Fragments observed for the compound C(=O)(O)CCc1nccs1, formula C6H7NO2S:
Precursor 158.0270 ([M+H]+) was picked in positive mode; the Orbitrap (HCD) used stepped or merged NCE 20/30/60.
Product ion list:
peaks <- data.frame(mz = c(46.9948, 54.0336, 57.9869, 58.9947, 61.0104, 63.9975, 65.0009, 79.0209, 80.0244, 98.0056, 112.0213, 140.0163, 158.0271),
  ab = c(34, 66, 21, 406, 26, 175, 40, 367, 230, 207, 503, 999, 159),
  ann = c(NA, NA, NA, NA, NA, NA, NA, NA, NA, "C4H4NS+", "C5H6NS+", "C6H6NOS+", "C6H8NO2S+"))
